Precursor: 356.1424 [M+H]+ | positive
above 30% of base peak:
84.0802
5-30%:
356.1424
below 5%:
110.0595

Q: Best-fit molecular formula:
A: C19H21N3O2S
Q: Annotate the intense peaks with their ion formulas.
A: 84.0802 C5H10N+
Q: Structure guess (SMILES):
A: O=C(CN1CCCC1)N1N=C(c2cccs2)CC1c1ccc(O)cc1
Q: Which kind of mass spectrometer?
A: Orbitrap ID-X
Q: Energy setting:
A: NCE 30
